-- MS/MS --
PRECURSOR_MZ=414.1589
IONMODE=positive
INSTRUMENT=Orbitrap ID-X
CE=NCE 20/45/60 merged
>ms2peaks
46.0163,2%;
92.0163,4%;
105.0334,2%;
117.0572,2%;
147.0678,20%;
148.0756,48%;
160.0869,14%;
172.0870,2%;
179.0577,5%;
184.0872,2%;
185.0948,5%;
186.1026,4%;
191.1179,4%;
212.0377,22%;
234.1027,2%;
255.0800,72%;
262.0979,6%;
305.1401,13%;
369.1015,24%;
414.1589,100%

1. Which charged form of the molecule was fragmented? [M+H]+
2. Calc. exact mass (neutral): 413.1522
3. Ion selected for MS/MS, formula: C20H24N5O3S+
4. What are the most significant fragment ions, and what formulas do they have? 369.1015 C18H17N4O3S+, 305.1401 C18H17N4O+, 255.0800 C11H15N2O3S+, 212.0377 C9H10NO3S+, 186.1026 C11H12N3+, 160.0869 C9H10N3+, 148.0756 C9H10NO+, 147.0678 C9H9NO+
5. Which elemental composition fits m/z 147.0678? C9H9NO+
6. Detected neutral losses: C2H7N (dimethylamine or ethylamine) to 369.1015
7. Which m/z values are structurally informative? 105.0334 = benzoyl
8. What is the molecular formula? C20H23N5O3S
9. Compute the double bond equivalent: 12
10. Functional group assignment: amide; sulfonamide; benzene ring; pyridine; pyrazole
11. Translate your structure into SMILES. O=C(NCCn1nc(-c2cccnc2)cc1C)c1ccc(S(=O)(=O)N(C)C)cc1
